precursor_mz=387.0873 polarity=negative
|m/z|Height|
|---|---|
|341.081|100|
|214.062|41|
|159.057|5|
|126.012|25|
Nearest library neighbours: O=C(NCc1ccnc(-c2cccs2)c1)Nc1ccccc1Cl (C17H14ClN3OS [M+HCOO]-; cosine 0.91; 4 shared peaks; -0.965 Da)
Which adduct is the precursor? [M+HCOO]-
Formula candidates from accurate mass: C14H18N2O6S (+1.6 ppm), C8H17ClFN8O2P (+1.8 ppm), C17H15ClN4O2 (+2.2 ppm), C10H17F2N4O5P (-4.0 ppm); 53 CHNOPSFCl formulas within 5 ppm
Formula: C17H15ClN4O2
What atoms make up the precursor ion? C18H16ClN4O4-
Major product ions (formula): 341.081 C17H14ClN4O2-, 214.062 C11H8N3O2-, 159.057 C9H7N2O-, 126.012 C6H5ClN-
Annotated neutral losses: CH2O2 (formic acid from the adduct) to 341.081
What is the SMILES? Cn1nc(CNC(=O)Nc2ccccc2Cl)c2ccccc2c1=O
Instrument: Orbitrap ID-X
Which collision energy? NCE 15%
